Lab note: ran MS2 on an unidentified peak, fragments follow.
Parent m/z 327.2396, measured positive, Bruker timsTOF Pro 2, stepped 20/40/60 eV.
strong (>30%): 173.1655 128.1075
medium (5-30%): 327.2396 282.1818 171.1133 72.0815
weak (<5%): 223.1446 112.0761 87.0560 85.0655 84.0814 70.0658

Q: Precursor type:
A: [M+H]+
Q: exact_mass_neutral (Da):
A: 326.2318
Q: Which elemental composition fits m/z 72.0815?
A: C4H10N+
Q: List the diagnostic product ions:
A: 84.0814 = tetrahydropyridinium (piperidine type)
Q: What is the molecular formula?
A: C16H30N4O3
Q: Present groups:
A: lactam, tertiary amine, urea
Q: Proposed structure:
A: CC1NC(=O)CCC1NC(=O)N(CCN(C)C)CC1CCCO1
